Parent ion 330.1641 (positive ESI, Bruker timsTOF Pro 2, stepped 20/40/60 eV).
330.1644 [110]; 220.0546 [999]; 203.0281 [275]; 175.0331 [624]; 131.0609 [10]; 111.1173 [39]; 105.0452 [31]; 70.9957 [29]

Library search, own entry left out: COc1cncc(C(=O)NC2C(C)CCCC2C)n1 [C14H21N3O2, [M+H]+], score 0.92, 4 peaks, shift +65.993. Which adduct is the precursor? [M+H]+. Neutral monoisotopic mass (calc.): 329.1562. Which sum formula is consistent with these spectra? C18H23N3OS. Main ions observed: 220.0546 C10H10N3OS+; 203.0281 C10H7N2OS+; 175.0331 C9H7N2S+; 111.1173 C8H15+. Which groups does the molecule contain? amide, pyridine, thiazole. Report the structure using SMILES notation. CC1CCC(C)(NC(=O)Cc2csc(-c3cccnc3)n2)CC1. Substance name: N-(1,4-dimethylcyclohexyl)-2-[2-(pyridin-3-yl)-1,3-thiazol-4-yl]acetamide.
